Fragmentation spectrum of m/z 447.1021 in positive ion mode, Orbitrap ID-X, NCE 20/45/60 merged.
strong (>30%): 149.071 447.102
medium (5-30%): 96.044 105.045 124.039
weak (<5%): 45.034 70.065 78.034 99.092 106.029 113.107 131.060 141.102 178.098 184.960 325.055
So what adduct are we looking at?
[M+H]+
Monoisotopic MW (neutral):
446.0954
Ion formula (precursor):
C20H24BrN4O3+
Annotated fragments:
149.071 C8H9N2O+; 124.039 C6H6NO2+; 105.045 C6H5N2+
What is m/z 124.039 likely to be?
C6H6NO2+
What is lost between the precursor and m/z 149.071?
C12H15BrN2O2
Composition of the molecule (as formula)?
C20H23BrN4O3
Unsaturation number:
11
Groups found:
amide, tertiary amine, benzene ring, pyridine, piperazine, aryl bromide
SMILES:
O=C(NCCN1CCN(C(=O)COc2ccc(Br)cc2)CC1)c1ccccn1
